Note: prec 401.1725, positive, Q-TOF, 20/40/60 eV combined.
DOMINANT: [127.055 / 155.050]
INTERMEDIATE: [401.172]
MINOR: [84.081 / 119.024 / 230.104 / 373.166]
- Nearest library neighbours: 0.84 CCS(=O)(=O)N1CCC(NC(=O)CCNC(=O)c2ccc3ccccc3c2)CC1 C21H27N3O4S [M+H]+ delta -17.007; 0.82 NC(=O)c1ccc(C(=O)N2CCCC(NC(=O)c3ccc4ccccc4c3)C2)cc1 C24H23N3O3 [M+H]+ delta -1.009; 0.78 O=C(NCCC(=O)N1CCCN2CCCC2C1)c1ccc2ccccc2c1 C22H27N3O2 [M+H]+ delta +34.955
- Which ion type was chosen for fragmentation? [M+H]+
- Give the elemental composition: C22H20N6O2
- Moieties: amide, benzene ring, pyridine, piperidine
- 2D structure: N1(C(=O)c2cnc3[nH]nnc3c2)CCCC(NC(=O)c2ccc3ccccc3c2)C1
